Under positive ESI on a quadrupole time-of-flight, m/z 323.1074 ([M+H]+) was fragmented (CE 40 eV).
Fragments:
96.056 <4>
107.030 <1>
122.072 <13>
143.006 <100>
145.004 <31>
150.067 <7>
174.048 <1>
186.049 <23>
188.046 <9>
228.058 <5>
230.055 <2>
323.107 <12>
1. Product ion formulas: 228.058 C11H12ClFNO+, 186.049 C9H10ClFN+, 150.067 C7H8N3O+, 143.006 C7H5ClF+
2. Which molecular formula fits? C15H16ClFN4O
3. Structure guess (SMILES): N(C)(Cc1cc(Cl)ccc1F)C(=O)C1CCc2nncn2C1
